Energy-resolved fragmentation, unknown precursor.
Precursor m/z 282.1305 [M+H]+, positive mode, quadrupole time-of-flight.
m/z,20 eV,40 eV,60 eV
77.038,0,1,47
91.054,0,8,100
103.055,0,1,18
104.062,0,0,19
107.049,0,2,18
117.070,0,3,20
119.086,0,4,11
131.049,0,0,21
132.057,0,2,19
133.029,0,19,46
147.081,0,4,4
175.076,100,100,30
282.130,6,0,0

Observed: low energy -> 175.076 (C11H11O2+) base peak; high energy -> 91.054 (C7H7+) base peak.
Fragment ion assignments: 175.076 C11H11O2+; 133.029 C8H5O2+; 132.057 C9H8O+; 131.049 C9H7O+; 119.086 C9H11+; 117.070 C9H9+; 107.049 C7H7O+; 104.062 C8H8+. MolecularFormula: C15H17F2NO2. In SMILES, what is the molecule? CC1(C)Cc2cc(C(=O)NC3CC3C(F)F)ccc2O1.
